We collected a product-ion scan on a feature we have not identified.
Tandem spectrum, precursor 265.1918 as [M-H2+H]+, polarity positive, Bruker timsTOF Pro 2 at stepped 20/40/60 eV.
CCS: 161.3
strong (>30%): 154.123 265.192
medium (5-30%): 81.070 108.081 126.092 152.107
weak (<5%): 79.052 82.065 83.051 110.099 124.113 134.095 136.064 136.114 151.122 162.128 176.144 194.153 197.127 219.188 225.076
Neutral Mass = 266.1994
Formula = C15H26N2O2
Rdbe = 4
Groups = amide; alcohol; tertiary amine; pyrrolidine
Smiles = C(C)(C(=O)NC1CCCC1)N1CC2CCC(O)C2C1
Name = N-cyclopentyl-2-{4-hydroxy-octahydrocyclopenta[c]pyrrol-2-yl}propanamide
